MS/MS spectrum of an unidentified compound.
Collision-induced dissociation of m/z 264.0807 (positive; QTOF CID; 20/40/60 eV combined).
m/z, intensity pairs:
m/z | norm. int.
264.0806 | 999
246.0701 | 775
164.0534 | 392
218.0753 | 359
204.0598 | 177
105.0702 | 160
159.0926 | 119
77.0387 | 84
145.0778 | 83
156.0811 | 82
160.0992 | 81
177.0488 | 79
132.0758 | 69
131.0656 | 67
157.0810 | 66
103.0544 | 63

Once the [M+H]+ adduct is accounted for, M = 264.0807 - 1.0073 = 263.0734 Da.
Got 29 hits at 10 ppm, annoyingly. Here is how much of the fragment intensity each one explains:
C9H14FN3O3S -2.2 ppm, 89%
C12H13N3O2S +2.2 ppm, 89%
C10H18NO3PS -4.1 ppm, 86%
C10H15FNO4P +4.4 ppm, 75%
Coverage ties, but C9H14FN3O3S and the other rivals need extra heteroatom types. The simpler C12H13N3O2S is right (+2.2 ppm; RDBE 8).
Diagnostic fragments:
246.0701 C12H12N3OS+, loss of water (H2O)
218.0753 C11H12N3S+, loss of formic acid (or H2O + CO) (CH2O2)
204.0598 C10H10N3S+, loss of acetic acid (C2H4O2)
105.0702 C8H9+, loss of C4H5N3O2S
103.0544 C8H7+, loss of C4H7N3O2S
77.0387 C6H5+, loss of C6H9N3O2S; phenyl
Which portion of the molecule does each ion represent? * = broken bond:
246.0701 *C(=O)CSc1nncn1-c1ccc(C)c(C)c1
218.0753 *CSc1nncn1-c1ccc(C)c(C)c1
204.0598 *Sc1nncn1-c1ccc(C)c(C)c1
105.0702 *c1ccc(C)c(C)c1
Everything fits Cc1ccc(-n2cnnc2SCC(=O)O)cc1C, a C12H13N3O2S molecule.
